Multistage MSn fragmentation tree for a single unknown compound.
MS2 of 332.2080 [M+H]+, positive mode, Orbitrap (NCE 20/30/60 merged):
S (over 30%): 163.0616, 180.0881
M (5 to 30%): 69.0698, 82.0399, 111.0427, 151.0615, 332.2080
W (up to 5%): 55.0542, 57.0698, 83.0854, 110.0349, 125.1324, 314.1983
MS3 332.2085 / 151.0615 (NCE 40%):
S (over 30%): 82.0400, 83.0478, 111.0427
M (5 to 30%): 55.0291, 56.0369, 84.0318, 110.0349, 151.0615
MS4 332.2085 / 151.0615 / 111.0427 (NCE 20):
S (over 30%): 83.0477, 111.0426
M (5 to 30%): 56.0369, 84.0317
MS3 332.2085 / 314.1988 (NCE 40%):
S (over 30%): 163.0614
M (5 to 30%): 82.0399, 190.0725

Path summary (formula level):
C17H26N5O2+, minus C11H19NO gives C6H7N4O+, minus C2H2N gives C4H5N3O+
C17H26N5O2+, minus H2O gives C17H24N5O+
Question: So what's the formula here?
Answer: C17H25N5O2
Question: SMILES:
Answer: CC(C)C1CCC(C(=O)NCCc2nnc3c(=O)[nH]ccn23)CC1
